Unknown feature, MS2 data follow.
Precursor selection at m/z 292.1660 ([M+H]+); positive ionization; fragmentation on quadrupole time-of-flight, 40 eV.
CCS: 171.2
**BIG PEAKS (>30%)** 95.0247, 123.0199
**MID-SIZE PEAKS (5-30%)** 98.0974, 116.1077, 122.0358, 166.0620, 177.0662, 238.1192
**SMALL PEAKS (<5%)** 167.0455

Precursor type [M+H]+; M(neutral) = 292.1660 - 1.0073 = 291.1587 Da.
Even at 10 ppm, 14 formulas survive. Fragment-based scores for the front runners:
C8H21N9OS -0.9 ppm, 60%
C15H21N3O3 +1.5 ppm, 100%
C13H26NO4P -4.2 ppm, 62%
C10H22ClN7O +4.4 ppm, 67%
C13H20F3N3O +9.9 ppm, 60%
On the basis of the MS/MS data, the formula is C15H21N3O3 (+1.5 ppm; 7 rings and double bonds).
Formulas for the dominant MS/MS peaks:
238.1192 C11H16N3O3+, loss of C4H6
177.0662 C9H9N2O2+, loss of C6H13NO
166.0620 C7H8N3O2+, loss of C8H14O
123.0199 C5H3N2O2+, loss of C10H19NO
116.1077 C6H14NO+, loss of C9H8N2O2
98.0974 C6H12N+, loss of C9H10N2O3
95.0247 C4H3N2O+, loss of C11H19NO2
Parts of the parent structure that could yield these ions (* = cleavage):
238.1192 *Oc1cnc(C(=O)N2CCOCC(C)C2)cn1
177.0662 *C(=O)c1cnc(OCC2CC2)cn1
123.0199 *Oc1cnc(C(*)=O)cn1
116.1077 *N1CCOCC(C)C1
Answer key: 4-[5-(cyclopropylmethoxy)pyrazine-2-carbonyl]-6-methyl-1,4-oxazepane (C15H21N3O3); SMILES CC1COCCN(C(=O)c2cnc(OCC3CC3)cn2)C1
